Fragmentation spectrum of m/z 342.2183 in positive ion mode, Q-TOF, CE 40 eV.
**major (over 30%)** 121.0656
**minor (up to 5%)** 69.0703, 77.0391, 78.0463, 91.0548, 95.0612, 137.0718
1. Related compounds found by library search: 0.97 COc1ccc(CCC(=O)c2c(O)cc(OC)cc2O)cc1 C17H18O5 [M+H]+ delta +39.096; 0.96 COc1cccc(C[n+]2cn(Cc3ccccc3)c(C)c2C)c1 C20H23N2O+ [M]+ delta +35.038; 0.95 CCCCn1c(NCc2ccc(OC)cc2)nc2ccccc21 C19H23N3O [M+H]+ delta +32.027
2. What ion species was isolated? [M+H]+
3. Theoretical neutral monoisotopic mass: 341.2103
4. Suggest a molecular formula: C20H27N3O2
5. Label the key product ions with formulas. 121.0656 C8H9O+
6. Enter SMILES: COc1ccc(CN(C(=O)CCc2cnn(C)c2)C(C)C2CC2)cc1
